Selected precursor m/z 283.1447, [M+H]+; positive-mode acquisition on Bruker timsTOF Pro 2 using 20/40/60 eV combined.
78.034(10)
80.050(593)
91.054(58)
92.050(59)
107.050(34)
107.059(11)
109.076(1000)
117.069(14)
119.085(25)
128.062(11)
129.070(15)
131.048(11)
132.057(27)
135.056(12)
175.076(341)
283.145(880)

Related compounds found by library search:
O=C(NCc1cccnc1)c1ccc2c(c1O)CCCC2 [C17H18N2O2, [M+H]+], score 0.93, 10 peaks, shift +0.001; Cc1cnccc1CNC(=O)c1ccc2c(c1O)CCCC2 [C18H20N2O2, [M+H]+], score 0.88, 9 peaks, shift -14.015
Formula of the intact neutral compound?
C17H18N2O2
Write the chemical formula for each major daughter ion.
175.076 C11H11O2+; 109.076 C6H9N2+; 80.050 C5H6N+
SMILES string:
O=C(NCc1ccncc1)c1ccc2c(c1O)CCCC2
Compound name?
1-hydroxy-N-[(pyridin-4-yl)methyl]-5,6,7,8-tetrahydronaphthalene-2-carboxamide
